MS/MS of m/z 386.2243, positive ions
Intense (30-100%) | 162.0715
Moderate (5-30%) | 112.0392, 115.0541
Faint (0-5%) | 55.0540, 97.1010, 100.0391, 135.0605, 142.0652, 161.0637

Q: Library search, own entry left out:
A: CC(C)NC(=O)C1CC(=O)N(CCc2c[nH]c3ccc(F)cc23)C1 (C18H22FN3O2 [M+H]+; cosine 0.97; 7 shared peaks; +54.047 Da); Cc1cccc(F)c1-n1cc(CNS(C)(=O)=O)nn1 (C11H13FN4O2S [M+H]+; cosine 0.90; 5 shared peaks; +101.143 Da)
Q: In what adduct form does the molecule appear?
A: [M+H]+
Q: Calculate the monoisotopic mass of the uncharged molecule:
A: 385.2166
Q: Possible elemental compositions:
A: C14H30ClF2N7O (+0.5 ppm), C22H28FN3O2 (+1.2 ppm), C15H36N3O4PS (+1.6 ppm), C22H31N3OS (-4.6 ppm); 25 CHNOPSFCl formulas within 5 ppm
Q: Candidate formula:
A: C22H28FN3O2
Q: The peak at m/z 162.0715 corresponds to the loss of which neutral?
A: C12H20N2O2
Q: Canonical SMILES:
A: O=C(NC1CCCCCC1)C1CC(=O)N(CCc2c[nH]c3ccc(F)cc23)C1
Q: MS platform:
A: Orbitrap ID-X
Q: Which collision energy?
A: NCE 60%
